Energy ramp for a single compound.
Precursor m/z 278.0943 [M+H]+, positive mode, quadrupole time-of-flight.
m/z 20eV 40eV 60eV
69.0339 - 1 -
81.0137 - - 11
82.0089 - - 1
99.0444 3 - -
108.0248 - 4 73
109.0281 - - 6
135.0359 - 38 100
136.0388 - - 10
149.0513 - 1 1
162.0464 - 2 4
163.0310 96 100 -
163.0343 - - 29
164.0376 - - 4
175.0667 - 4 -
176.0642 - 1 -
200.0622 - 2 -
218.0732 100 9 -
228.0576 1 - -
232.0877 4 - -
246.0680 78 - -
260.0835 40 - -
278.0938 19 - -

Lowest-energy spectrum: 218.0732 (C11H9FN3O+) on top. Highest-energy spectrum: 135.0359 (C7H4FN2+) on top.
1. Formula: C13H12FN3O3
2. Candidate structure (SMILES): COC(=O)C1(NC(=O)c2cc(F)cc3[nH]cnc23)CC1
